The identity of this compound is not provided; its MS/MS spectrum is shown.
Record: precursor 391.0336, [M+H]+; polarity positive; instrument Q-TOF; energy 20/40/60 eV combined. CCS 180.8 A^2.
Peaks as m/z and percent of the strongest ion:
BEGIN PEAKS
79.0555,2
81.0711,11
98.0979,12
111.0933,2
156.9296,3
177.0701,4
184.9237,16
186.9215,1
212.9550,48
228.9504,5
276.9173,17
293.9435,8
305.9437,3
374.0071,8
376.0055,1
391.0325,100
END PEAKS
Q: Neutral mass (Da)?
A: 390.0249
Q: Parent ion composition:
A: C14H20BrN2O4S+
Q: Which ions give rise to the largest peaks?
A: 276.9173 C8H6BrO4S+, 212.9550 C8H6BrO2+, 184.9237 C6H2BrO2+
Q: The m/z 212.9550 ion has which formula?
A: C8H6BrO2+
Q: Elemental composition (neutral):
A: C14H19BrN2O4S
Q: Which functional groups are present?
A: primary amine, sulfonamide, benzene ring, aryl bromide
Q: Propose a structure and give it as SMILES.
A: NCC1CCCC1NS(=O)(=O)c1cc2c(cc1Br)OCCO2
Q: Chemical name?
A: N-[2-(aminomethyl)cyclopentyl]-7-bromo-2,3-dihydro-1,4-benzodioxine-6-sulfonamide
